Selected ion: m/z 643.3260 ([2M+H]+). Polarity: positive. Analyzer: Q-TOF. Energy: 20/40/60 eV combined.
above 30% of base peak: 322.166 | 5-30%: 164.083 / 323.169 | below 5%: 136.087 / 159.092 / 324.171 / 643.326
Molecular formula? C18H19N5O
Annotate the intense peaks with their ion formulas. 322.166 C18H20N5O+, 164.083 C8H10N3O+
Which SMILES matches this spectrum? Cc1nnc2n1CC(C(=O)NC1(c3ccc(C#N)cc3)CC1)CC2
